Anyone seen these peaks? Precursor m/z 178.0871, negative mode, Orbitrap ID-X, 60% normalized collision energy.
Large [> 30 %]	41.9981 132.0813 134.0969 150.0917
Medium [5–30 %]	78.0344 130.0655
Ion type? [M-H]-. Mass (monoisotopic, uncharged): 179.0946. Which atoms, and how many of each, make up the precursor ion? C10H12NO2-. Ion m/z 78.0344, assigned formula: C5H4N-. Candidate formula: C10H13NO2. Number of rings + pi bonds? 5. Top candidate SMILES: C(#N)C1(C(=O)O)CC2CCC1CC2.
